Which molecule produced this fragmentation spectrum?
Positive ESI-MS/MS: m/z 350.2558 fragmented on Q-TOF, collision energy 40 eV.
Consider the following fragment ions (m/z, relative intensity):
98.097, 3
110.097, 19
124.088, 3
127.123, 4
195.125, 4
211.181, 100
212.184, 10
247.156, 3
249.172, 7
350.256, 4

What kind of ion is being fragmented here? [M+H]+
What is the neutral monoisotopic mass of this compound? 349.2478
Which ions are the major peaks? 249.172 C13H21N4O+; 211.181 C12H23N2O+; 195.125 C9H15N4O+; 127.123 C7H15N2+; 124.088 C6H10N3+; 110.097 C7H12N+; 98.097 C6H12N+
Suggest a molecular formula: C18H31N5O2
Substructures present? amide, tertiary amine, piperidine, pyrazole
2D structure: Cc1n[nH]c(C)c1NC(=O)CN1CCCC(CNC(=O)C(C)(C)C)C1
Proposed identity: N-[(1-{[(3,5-dimethyl-1H-pyrazol-4-yl)carbamoyl]methyl}piperidin-3-yl)methyl]-2,2-dimethylpropanamide
